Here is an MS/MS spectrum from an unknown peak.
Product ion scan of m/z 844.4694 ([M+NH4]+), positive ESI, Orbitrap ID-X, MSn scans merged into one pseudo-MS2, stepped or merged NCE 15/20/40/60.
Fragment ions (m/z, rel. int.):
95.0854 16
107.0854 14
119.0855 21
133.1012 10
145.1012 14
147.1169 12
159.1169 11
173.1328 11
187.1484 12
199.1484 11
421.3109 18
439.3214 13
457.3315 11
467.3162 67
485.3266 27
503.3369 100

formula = C42H66O16
smiles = CC1CCC2(C(=O)OC3OC(COC4OC(CO)C(O)C(O)C4O)C(O)C(O)C3O)CCC3(C)C(=CCC4C5(C)CCC(O)C(C)(C(=O)O)C5CCC43C)C2C1(C)O
